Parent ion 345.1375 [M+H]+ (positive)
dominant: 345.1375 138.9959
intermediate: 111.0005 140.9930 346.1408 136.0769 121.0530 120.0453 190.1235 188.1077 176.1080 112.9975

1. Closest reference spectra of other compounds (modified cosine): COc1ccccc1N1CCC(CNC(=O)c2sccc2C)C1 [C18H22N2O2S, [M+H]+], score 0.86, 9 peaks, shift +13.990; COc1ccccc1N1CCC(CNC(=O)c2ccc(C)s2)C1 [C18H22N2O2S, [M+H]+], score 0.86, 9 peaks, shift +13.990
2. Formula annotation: C19H21ClN2O2
3. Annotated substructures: amide; methoxy; aniline nitrogen; benzene ring; pyrrolidine; aryl chloride
4. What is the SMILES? COc1ccccc1N1CCC(CNC(=O)c2ccccc2Cl)C1
5. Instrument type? Bruker timsTOF Pro 2
6. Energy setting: stepped 20/40/60 eV
7. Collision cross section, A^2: 177.5
